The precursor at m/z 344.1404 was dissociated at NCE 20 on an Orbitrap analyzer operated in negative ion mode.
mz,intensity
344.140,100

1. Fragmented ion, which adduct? [M-H]-
2. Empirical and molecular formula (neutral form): C21H19N3O2
3. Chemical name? N-(2-{[(1-phenylethyl)amino]carbonyl}phenyl)nicotinamide
4. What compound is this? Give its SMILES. O=C(Nc1ccccc1C(=O)NC(C)c1ccccc1)c1cccnc1
